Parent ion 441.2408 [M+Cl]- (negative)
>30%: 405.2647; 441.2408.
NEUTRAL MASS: 406.2719
CANDIDATE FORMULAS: C24H38O5 (-1.3 ppm), C21H39FO6 (-4.1 ppm), C25H34N4O (-4.6 ppm); 16 CHNOPSFCl formulas within 5 ppm
FORMULA: C24H38O5
NEUTRAL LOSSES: ClH (hydrogen chloride) to 405.2647
CLASS: Lipids and lipid-like molecules / Steroids and steroid derivatives
GROUPS: carboxylic acid, ketone, alcohol, steroid-type tetracycle
SMILES: C1CC(C(C)CCC(=O)O)C2(C)C(O)CC3C(C(=O)CC4CC(O)CCC43C)C12
NAME: 3alpha,12alpha-Dihydroxy-7-ketocholanic acid
INSTRUMENT: Orbitrap ID-X
COLLISION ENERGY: stepped or merged NCE 20/30/60
